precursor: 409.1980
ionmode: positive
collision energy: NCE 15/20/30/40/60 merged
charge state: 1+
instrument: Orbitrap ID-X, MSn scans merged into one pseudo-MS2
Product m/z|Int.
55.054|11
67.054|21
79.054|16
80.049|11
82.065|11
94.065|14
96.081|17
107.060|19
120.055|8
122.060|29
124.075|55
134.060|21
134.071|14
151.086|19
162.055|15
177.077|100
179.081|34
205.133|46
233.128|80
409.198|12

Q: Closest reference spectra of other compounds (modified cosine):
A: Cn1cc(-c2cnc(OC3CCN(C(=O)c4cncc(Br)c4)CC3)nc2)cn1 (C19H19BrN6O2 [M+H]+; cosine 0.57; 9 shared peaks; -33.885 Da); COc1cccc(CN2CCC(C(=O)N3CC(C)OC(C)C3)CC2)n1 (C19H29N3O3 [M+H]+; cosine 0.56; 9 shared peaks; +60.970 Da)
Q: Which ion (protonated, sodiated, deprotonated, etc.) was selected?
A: [M+H]+
Q: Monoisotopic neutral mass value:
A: 408.1910
Q: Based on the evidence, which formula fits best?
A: C21H24N6O3
Q: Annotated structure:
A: Cn1cc(-c2cnc(OC3CCN(C(=O)c4noc5c4CCCC5)CC3)nc2)cn1
